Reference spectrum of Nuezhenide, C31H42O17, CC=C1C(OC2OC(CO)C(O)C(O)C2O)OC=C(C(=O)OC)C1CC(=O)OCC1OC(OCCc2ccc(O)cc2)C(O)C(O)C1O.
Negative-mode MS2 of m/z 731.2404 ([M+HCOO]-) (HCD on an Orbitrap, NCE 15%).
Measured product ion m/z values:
523.179 100 C25H31O12-
685.232 94 C31H41O17-
299.111 13 C14H19O7-
453.138 11 C21H25O11-
179.055 6 C6H11O6-
223.060 4 C11H11O5-
421.148 4 C21H25O9-
